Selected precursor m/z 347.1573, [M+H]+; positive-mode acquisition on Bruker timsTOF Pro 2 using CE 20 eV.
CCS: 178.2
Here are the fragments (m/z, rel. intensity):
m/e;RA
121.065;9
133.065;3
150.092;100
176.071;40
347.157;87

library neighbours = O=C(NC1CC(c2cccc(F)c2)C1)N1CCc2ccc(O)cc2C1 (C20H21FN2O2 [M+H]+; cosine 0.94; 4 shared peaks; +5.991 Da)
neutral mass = 346.1493
formula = C19H20F2N2O2
fragments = 176.071 C10H10NO2+, 121.065 C8H9O+
groups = phenol; urea; benzene ring; aryl fluoride
smiles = CC(Cc1c(F)cccc1F)NC(=O)N1CCc2ccc(O)cc2C1
